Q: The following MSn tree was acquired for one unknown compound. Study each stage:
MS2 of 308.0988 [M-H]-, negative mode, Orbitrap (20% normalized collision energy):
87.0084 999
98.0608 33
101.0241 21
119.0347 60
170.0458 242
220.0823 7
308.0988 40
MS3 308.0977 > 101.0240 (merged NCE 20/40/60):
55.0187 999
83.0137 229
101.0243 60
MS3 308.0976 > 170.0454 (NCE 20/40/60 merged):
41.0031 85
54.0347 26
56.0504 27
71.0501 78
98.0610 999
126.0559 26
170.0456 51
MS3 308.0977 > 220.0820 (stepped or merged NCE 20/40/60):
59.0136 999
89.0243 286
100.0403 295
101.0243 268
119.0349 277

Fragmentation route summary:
C11H18NO9- -(C7H13NO6)-> C4H5O3-
C11H18NO9- -(C4H10O5)-> C7H8NO4-
C11H18NO9- -(C3H4O3)-> C8H14NO6-
Formula	C11H19NO9
Name	N-acetylneuraminic acid
Smiles	CC(=O)NC1C(O)CC(O)(C(=O)O)OC1C(O)C(O)CO
